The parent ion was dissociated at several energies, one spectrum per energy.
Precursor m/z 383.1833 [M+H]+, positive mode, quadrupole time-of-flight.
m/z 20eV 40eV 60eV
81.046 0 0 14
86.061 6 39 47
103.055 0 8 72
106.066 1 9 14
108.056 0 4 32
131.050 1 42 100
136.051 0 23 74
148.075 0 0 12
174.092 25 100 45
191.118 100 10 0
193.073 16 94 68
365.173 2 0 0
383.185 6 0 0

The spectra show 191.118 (C11H15N2O+) as the strongest signal at low energy, with 131.050 (C9H7O+) taking its place at high energy.
Question: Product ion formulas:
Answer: 193.073 C8H9N4O2+; 191.118 C11H15N2O+; 174.092 C11H12NO+; 148.075 C9H10NO+; 131.050 C9H7O+; 106.066 C7H8N+; 103.055 C8H7+; 86.061 C4H8NO+
Question: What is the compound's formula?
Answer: C19H22N6O3
Question: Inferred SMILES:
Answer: Cn1c(=O)c2nc(CN3CCNC(=O)CC3c3ccccc3)[nH]c2n(C)c1=O
